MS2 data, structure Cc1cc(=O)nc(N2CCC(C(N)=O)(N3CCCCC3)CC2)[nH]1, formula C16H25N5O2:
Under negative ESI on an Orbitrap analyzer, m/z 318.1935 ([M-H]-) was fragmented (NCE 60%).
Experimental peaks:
206.0929 12 C10H12N3O2-
124.0509 100
82.0293 13 C4H4NO-
41.9980 38 CNO-
